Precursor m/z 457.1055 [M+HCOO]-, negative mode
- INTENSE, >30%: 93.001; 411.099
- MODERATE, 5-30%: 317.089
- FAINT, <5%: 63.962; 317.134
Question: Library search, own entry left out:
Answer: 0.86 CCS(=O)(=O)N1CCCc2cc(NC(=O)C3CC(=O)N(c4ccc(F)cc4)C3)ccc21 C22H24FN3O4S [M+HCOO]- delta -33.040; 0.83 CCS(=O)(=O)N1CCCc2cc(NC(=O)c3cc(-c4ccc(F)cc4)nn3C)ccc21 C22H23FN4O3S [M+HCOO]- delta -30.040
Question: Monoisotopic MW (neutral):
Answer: 412.1068
Question: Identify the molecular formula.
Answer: C19H19F3N2O3S
Question: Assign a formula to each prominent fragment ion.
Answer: 411.099 C19H18F3N2O3S-; 63.962 O2S-
Question: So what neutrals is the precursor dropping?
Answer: CH2O2 (formic acid from the adduct) to 411.099
Question: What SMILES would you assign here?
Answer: CCS(=O)(=O)N1CCCc2cc(NC(=O)c3ccccc3C(F)(F)F)ccc21
Question: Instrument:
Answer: Orbitrap ID-X
Question: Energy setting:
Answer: 15% (normalized)
